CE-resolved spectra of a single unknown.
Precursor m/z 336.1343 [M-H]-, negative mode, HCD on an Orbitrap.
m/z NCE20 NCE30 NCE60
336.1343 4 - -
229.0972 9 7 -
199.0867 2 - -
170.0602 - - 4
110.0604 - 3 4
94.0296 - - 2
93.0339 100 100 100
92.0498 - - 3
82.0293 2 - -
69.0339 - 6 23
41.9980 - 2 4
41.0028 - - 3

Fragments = 93.0339 C6H5O-
Formula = C19H19N3O3
Smiles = Cc1noc(C)c1CC(=O)NCc1cccnc1Oc1ccccc1
Name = 2-(3,5-DIMETHYL-1,2-OXAZOL-4-YL)-N-[(2-PHENOXYPYRIDIN-3-YL)METHYL]ACETAMIDE
